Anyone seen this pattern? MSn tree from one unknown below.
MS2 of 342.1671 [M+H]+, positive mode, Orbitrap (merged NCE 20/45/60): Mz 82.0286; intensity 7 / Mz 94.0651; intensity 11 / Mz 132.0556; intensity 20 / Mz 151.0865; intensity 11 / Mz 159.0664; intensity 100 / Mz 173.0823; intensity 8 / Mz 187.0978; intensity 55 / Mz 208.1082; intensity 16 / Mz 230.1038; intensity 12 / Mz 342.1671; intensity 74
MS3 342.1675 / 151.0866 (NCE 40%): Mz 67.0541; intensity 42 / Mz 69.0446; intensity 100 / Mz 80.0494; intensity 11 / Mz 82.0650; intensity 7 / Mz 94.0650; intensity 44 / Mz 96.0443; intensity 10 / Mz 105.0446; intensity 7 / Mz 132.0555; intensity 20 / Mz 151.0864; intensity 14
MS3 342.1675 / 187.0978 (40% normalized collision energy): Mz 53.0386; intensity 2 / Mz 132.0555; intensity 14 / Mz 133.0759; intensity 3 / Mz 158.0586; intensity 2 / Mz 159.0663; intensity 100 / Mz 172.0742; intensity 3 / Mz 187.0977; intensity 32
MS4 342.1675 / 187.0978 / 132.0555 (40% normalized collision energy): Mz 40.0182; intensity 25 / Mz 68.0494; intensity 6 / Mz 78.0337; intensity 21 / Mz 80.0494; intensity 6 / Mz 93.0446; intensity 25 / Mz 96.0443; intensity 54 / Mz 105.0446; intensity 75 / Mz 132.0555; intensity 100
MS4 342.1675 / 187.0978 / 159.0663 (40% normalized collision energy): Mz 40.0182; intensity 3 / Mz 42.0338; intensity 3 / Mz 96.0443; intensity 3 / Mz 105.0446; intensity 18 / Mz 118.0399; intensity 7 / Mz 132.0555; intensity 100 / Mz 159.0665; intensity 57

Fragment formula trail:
C16H20N7O2+, minus C6H9N3O2 gives C10H11N4+, minus C3H5N gives C7H6N3+
C16H20N7O2+, minus C6H9N3O2 gives C10H11N4+, minus C2H4 gives C8H7N4+
1. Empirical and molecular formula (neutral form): C16H19N7O2
2. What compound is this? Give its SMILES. Cn1c(N2CCC(Nc3ncnn4cccc34)C2)cc(=O)n(C)c1=O
